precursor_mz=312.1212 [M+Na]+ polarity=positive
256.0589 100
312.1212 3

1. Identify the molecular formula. C16H19NO4
2. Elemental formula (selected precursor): C16H19NNaO4+
3. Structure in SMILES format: CC(C)(C)OC(=O)Cc1ccccc1OCc1ccon1
4. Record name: tert-butyl 2-{2-[(1,2-oxazol-3-yl)methoxy]phenyl}acetate
5. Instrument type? Bruker timsTOF Pro 2
6. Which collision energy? 20 eV
7. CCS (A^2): 172.4
